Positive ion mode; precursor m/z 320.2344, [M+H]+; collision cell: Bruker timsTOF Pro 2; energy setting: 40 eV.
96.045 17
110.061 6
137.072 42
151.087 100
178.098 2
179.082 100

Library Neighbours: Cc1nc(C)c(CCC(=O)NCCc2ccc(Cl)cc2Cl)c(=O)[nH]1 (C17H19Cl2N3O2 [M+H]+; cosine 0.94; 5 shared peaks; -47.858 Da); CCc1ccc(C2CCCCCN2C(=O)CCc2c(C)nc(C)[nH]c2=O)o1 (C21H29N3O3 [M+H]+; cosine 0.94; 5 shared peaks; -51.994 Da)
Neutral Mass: 319.2260
Formula: C18H29N3O2
Fragments: 179.082 C9H11N2O2+; 151.087 C8H11N2O+; 137.072 C7H9N2O+; 110.061 C6H8NO+; 96.045 C5H6NO+
Smiles: Cc1nc(C)c(CCC(=O)NCC2CCCCCCC2)c(=O)[nH]1
